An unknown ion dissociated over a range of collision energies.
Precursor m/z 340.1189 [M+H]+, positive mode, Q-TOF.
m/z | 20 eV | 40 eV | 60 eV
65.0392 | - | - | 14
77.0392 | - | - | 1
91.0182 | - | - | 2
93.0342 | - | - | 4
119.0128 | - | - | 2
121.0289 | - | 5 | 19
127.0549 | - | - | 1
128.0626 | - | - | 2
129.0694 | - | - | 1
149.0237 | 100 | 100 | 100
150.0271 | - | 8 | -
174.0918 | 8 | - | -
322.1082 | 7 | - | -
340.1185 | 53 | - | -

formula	C19H17NO5
smiles	O=C(O)C1CN(C(=O)c2cccc3c2OCO3)CC1c1ccccc1
